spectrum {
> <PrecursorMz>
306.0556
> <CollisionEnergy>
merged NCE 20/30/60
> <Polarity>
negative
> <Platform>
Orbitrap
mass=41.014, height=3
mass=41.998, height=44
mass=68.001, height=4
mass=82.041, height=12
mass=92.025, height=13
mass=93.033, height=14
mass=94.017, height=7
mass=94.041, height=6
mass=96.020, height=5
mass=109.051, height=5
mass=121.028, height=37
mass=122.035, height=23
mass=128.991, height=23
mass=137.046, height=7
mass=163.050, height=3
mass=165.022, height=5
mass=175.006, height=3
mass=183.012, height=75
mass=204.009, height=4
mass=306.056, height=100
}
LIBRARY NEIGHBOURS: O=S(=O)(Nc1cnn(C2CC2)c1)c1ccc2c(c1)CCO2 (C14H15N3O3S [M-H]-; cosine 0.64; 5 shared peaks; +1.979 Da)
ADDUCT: [M-H]-
NEUTRAL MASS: 307.0636
FORMULA: C13H11ClFN5O
SMILES: o1nc(Cc2c(F)cccc2Cl)nc1CCc1ncn[nH]1
